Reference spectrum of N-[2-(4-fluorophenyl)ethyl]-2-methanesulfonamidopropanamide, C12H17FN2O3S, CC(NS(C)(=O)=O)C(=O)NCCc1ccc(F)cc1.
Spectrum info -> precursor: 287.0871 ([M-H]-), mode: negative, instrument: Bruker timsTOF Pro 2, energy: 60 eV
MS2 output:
30-100%: 63.962 78.974 78.986 93.997 109.046. 5-30%: 77.980 87.056.
Collision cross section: 173.0
